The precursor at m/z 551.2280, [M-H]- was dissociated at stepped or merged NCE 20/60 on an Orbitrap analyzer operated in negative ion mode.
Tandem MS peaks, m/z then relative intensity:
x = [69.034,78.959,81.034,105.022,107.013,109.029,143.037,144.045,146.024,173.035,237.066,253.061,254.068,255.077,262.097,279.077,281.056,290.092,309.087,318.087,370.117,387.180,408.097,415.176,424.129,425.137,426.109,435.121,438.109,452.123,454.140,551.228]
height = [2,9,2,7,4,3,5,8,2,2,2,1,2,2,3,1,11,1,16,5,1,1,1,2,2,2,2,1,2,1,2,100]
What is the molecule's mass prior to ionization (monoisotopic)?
552.2373
Q: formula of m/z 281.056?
C15H9N2O4-
Neutral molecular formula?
C32H32N4O5
What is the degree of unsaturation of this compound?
19
Groups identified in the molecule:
amide, tertiary amine, benzene ring, pyridine, pyrrolidine
Which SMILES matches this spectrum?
Cc1ccc(NC(=O)c2ccc3c(c2)OCCO3)cc1NC(=O)c1ccc2nc(OCCN3CCCC3)ccc2c1
